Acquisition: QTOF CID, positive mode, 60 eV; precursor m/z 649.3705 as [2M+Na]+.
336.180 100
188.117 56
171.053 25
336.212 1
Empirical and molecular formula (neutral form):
C17H23N5O
Can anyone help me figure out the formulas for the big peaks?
336.180 C17H23N5NaO+, 188.117 C9H15N3Na+, 171.053 C8H8N2NaO+
Detected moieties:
urea; pyridine; piperidine; pyrazole
Any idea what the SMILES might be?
Cc1cnn(C2CCN(C(=O)NCCc3ccccn3)CC2)c1
